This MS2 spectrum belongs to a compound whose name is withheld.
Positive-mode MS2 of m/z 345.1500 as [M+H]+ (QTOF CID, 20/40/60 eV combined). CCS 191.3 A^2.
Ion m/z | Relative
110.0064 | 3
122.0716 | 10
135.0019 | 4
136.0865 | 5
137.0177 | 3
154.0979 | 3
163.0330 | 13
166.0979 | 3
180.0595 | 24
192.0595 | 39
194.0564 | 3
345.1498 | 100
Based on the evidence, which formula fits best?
C16H20N6OS
Can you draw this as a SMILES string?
CCc1nc(NCc2nnc(C3CCOCC3)[nH]2)c2ccsc2n1
